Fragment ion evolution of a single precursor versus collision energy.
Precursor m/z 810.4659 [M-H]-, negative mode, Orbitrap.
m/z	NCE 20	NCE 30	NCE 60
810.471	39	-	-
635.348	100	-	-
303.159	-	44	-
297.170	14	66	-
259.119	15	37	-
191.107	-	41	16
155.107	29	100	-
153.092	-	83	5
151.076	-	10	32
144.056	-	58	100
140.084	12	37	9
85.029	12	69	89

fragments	85.029 C4H5O2-
formula	C43H65N5O10
class	Organic oxygen compounds > Organooxygen compounds > Carbohydrates and carbohydrate conjugates
name	Telithromycin
smiles	CCC1OC(=O)C(C)C(=O)C(C)C(OC2OC(C)CC(N(C)C)C2O)C(C)(OC)CC(C)C(=O)C(C)C2N(CCCCn3cnc(-c4cccnc4)c3)C(=O)OC12C
